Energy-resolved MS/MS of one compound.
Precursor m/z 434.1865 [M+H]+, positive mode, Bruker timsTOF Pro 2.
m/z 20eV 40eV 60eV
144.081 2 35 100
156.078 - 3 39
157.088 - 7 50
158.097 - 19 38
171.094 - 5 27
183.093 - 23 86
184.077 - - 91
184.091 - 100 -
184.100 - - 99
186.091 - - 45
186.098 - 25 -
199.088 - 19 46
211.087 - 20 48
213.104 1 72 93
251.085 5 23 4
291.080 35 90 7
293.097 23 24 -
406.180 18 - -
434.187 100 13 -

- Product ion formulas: 211.087 C13H11N2O+; 183.093 C12H11N2+
- Based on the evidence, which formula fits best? C20H27N5O4S
- Candidate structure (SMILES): Cc1c(C(=O)N2CC(C)OC(C)C2)nnn1-c1cccc2c1CCN(S(C)(=O)=O)C2
